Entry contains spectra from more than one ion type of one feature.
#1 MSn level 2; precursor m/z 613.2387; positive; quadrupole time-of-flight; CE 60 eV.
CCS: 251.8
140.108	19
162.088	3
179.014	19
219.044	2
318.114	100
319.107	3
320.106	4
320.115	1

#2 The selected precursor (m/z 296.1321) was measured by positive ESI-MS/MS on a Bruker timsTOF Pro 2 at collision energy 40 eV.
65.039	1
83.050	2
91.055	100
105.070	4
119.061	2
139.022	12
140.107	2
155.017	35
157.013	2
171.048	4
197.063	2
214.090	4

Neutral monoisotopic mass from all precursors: 295.1247 from 613.2387 as [2M+Na]+; 295.1248 from 296.1321 as [M+H]+.
- Formula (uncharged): C15H21NO3S
- Fragment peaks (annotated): from the [M+H]+ precursor, 214.090 C10H16NO2S+; 171.048 C8H11O2S+; 155.017 C7H7O2S+; 139.022 C7H7OS+; 91.055 C7H7+
- Give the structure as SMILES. C(C)(CS(=O)(=O)c1ccc(C)cc1)NC(=O)CC1CC1
